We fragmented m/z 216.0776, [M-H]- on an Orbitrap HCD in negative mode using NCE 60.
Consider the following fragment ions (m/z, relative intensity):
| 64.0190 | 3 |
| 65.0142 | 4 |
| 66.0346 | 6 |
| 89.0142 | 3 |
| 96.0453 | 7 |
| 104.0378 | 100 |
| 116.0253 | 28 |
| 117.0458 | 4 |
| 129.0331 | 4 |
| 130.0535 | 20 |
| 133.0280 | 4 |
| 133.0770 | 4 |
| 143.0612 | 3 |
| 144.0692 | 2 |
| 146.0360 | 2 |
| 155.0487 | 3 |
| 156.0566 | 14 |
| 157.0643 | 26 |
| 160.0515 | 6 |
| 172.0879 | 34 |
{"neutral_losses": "CO2 (carbon dioxide) to 172.0879", "formula": "C11H11N3O2", "smiles": "Cn1ncc2c(C(=O)O)cc(C3CC3)nc21"}
